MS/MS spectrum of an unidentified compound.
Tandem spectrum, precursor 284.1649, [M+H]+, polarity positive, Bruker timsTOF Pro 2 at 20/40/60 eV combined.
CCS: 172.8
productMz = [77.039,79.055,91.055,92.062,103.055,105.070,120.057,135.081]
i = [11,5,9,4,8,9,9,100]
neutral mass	283.1572
precursor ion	C18H22NO2+
fragments	135.081 C9H11O+; 120.057 C8H8O+; 105.070 C8H9+; 91.055 C7H7+; 77.039 C6H5+
diagnostic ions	91.055 = benzyl/tropylium, 77.039 = phenyl
formula	C18H21NO2
rdbe	9
groups	methoxy; secondary amine; benzene ring
smiles	COc1cc(CNC2COc3ccccc3C2)ccc1C
